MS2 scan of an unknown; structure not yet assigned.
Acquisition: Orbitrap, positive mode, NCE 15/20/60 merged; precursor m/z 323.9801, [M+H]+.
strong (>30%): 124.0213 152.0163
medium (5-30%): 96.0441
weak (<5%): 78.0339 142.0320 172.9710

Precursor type [M+H]+; M(neutral) = 323.9801 - 1.0073 = 322.9728 Da.
The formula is C12H10BrN3OS (+0.1 ppm, RDBE 9).
Fragment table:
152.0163 C7H6NOS+, loss of C5H5BrN2
124.0213 C6H6NS+, loss of C6H5BrN2O
Substructure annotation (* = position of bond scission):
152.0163 *C(=O)CSc1ccccn1
124.0213 *CSc1ccccn1
Candidate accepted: C(Sc1ccccn1)C(=O)Nc1ccc(Br)cn1, C12H10BrN3OS.
